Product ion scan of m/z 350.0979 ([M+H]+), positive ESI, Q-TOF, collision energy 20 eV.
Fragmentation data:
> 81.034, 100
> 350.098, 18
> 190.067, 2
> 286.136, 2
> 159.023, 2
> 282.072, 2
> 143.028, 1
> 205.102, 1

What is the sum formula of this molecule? C16H16FN3O3S. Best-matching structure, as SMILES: Cc1nc(S(=O)(=O)N(Cc2ccco2)c2ccccc2F)cn1C.
